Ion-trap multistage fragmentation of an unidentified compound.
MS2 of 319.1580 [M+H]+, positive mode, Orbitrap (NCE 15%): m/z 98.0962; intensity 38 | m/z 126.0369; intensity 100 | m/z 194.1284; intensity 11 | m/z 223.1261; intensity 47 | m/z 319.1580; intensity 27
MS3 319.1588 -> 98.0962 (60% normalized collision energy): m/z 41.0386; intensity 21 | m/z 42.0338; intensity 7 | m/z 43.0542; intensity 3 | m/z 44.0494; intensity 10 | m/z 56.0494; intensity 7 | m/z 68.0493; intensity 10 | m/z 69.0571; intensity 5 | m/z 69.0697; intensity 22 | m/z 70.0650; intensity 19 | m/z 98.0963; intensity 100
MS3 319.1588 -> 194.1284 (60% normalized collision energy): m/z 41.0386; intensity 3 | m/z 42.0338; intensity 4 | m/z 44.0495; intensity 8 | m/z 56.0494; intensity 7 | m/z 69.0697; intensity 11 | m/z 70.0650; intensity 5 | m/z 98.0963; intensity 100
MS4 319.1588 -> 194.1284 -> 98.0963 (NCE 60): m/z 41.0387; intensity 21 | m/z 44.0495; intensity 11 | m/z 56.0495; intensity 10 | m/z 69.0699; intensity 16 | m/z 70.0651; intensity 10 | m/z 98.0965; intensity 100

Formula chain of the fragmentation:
C16H23N4OS+ -(C10H11N3OS)-> C6H12N+
C16H23N4OS+ -(C6H7NS)-> C10H16N3O+ -(C4H4N2O)-> C6H12N+
FORMULA	C16H22N4OS
SMILES	Cc1nc(C)c(CN2CCC(COc3cnccn3)CC2)s1
NAME	2-({1-[(2,4-dimethyl-1,3-thiazol-5-yl)methyl]piperidin-4-yl}methoxy)pyrazine
